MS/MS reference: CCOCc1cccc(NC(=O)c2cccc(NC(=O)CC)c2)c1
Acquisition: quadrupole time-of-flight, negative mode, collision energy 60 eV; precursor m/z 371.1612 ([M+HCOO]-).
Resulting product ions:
92.0499,100|148.0782,59|72.0454,35|280.1204,6|195.0543,4
